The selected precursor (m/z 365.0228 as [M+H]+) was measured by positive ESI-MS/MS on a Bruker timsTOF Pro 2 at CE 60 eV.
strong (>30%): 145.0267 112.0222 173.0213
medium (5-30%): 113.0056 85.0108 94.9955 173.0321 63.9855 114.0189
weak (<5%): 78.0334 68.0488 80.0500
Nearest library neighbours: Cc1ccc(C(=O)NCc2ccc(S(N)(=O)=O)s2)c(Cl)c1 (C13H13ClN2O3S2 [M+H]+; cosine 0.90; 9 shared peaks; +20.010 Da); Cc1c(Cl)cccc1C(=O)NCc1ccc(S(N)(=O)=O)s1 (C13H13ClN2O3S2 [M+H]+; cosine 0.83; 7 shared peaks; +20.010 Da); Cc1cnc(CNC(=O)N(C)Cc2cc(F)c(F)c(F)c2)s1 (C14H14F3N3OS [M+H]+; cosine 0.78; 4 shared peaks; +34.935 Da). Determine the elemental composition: C13H11F3N2O3S2. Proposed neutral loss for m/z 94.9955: C8H9F3N2O3S. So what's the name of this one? N-[(5-sulfamoylthiophen-2-yl)methyl]-3-(trifluoromethyl)benzamide. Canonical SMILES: NS(=O)(=O)c1ccc(CNC(=O)c2cccc(C(F)(F)F)c2)s1.
